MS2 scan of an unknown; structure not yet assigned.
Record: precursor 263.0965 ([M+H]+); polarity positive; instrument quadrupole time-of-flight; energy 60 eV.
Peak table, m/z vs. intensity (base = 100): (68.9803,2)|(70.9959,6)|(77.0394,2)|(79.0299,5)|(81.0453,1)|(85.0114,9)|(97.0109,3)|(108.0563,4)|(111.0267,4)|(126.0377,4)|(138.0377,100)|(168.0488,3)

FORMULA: C12H14N4OS
SMILES: c1cnc(NCCc2nc3c(s2)COCC3)cn1
